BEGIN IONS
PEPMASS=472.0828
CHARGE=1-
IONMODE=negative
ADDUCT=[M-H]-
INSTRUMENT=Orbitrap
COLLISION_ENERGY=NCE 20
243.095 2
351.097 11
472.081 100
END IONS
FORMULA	C22H23N3O3S3
PRECURSOR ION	C22H22N3O3S3-
CLASS	Benzene and substituted derivatives / Benzenesulfonamides
GROUPS	amide; aniline nitrogen; sulfonamide; benzene ring
SMILES	CC(=O)NS(=O)(=O)c1ccc(N=c2ssc3c2-c2cc(C)ccc2N(C)C3(C)C)cc1
